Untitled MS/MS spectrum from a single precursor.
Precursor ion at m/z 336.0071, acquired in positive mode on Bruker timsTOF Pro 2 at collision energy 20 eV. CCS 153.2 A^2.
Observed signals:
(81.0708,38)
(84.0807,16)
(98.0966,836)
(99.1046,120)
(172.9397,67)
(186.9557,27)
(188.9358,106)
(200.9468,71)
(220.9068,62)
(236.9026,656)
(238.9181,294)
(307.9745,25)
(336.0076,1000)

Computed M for [M+H-H2O]+: 336.0071 + 17.0033 = 353.0104
The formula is C12H17BrFNO3S (+2.1 ppm, RDBE 4).
Proposed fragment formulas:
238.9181 C6H5BrFO2S+, loss of C6H11N
236.9026 C6H3BrFO2S+, loss of C6H13N
220.9068 C6H3BrFOS+, loss of C6H13NO
172.9397 C6H3BrF+, loss of C6H13NO2S
99.1046 C6H13N+, loss of C6H3BrFO2S
98.0966 C6H12N+, loss of C6H4BrFO2S
81.0708 C6H9+, loss of C6H7BrFNO2S
Compound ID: 2-bromo-N-ethyl-4-fluoro-N-(2-hydroxy-2-methylpropyl)benzene-1-sulfonamide; molecular formula C12H17BrFNO3S; SMILES CCN(CC(C)(C)O)S(=O)(=O)c1ccc(F)cc1Br
